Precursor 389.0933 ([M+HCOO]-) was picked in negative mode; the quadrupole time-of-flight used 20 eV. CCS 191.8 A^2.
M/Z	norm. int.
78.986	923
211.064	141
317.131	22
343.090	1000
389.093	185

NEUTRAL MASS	344.0961
PRECURSOR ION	C16H22ClN2O5S-
FRAGMENTS	343.090 C15H20ClN2O3S-; 78.986 CH3O2S-
NEUTRAL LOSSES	CH2O2 (formic acid from the adduct) to 343.090
FORMULA	C15H21ClN2O3S
RDBE	6
GROUPS	urea; benzene ring; pyrrolidine; aryl chloride
SMILES	CS(=O)(=O)C1CCN(C(=O)NCCCc2ccc(Cl)cc2)C1
